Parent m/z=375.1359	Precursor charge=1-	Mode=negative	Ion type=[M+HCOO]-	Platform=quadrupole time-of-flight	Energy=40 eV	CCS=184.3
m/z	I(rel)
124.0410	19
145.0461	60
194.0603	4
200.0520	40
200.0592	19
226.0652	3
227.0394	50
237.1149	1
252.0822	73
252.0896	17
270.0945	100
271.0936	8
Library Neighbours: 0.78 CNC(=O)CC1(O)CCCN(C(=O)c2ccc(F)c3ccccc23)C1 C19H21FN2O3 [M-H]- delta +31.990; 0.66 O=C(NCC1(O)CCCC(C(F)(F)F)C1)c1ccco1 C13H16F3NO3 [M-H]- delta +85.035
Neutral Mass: 330.1380
Formula: C18H19FN2O3
Fragments: 270.0945 C16H13FNO2-; 200.0520 C12H7FNO-; 194.0603 C13H8NO-; 145.0461 C10H6F-
Smiles: c1(F)ccc(C(=O)N2CCCC(O)(CC(N)=O)C2)c2ccccc12
Name: 2-[1-(4-fluoronaphthalene-1-carbonyl)-3-hydroxypiperidin-3-yl]acetamide
